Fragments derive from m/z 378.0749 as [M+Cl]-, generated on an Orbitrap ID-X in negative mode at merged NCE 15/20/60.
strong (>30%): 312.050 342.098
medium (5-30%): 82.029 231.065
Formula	C18H17NO6
Fragments	342.098 C18H16NO6-; 312.050 C16H10NO6-; 82.029 C4H4NO-
Class	Benzenoids / Benzene and substituted derivatives
Smiles	c1(O)c(C)c(O)c(C(C)=O)c2c1C1(C)C(=O)C(=C(C)N)C(=O)C=C1O2
Name	Usenamine A
Reported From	Dolichousnea longissima
